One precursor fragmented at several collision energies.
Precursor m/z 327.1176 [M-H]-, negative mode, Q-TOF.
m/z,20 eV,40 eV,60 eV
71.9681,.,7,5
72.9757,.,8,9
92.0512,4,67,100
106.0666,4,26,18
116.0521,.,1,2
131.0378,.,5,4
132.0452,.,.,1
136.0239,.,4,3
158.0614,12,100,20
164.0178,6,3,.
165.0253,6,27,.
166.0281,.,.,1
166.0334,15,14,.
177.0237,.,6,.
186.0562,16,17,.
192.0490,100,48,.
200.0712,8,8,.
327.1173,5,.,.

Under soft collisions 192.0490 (C10H10NOS-) leads; under hard collisions 92.0512 (C6H6N-) leads.
Q: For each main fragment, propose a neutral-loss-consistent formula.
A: 192.0490 C10H10NOS-; 166.0334 C8H8NOS-; 165.0253 C8H7NOS-; 106.0666 C7H8N-; 92.0512 C6H6N-
Q: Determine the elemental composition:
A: C18H20N2O2S
Q: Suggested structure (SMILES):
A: Cc1ccccc1NC(=O)C(C)SCC(=O)Nc1ccccc1
Q: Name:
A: N-(2-methylphenyl)-2-{[(phenylcarbamoyl)methyl]sulfanyl}propanamide
